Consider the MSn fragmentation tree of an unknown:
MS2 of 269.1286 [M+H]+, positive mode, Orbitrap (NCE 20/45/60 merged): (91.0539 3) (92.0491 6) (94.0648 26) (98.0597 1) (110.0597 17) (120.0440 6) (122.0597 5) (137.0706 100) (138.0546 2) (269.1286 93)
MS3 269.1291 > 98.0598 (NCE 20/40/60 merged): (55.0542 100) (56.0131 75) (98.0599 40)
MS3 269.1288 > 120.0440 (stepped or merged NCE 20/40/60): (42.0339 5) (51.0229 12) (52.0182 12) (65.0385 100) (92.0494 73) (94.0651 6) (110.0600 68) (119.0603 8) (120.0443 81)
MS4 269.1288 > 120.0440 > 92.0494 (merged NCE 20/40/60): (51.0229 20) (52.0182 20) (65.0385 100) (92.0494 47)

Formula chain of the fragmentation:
C16H17N2O2+ -(C9H11NO)-> C7H6NO+ -(CO)-> C6H6N+
Assigned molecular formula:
C16H16N2O2
Please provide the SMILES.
Cc1ccc(C(=O)NC2c3ccccc3CC2O)cn1
